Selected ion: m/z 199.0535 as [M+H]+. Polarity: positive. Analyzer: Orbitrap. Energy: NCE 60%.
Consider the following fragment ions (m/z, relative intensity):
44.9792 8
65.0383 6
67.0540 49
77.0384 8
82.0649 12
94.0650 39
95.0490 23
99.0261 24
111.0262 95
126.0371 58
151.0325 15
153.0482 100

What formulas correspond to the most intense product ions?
153.0482 C7H9N2S+; 126.0371 C6H8NS+; 67.0540 C5H7+
Empirical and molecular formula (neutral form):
C8H10N2O2S
Annotated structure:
Nc1nc2c(s1)CCCC2C(=O)O
